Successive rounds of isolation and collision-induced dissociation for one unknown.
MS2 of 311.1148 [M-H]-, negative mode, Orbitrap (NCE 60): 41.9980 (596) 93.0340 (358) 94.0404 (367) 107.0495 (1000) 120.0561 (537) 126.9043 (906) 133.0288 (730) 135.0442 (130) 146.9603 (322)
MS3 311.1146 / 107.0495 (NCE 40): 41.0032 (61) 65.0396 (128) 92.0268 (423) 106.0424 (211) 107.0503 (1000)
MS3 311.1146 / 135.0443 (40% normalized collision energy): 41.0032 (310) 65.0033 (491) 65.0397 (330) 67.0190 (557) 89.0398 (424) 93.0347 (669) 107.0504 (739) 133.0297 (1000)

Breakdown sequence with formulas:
C16H15N4O3-, minus C9H8N4O2 gives C7H7O-
C16H15N4O3-, minus C8H8N4O gives C8H7O2-
Q: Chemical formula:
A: C16H16N4O3
Q: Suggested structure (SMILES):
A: O=C(Cc1ccc2c(c1)OCO2)N1CC(Nc2ccncn2)C1
Q: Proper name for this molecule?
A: 2-(2H-1,3-benzodioxol-5-yl)-1-{3-[(pyrimidin-4-yl)amino]azetidin-1-yl}ethan-1-one
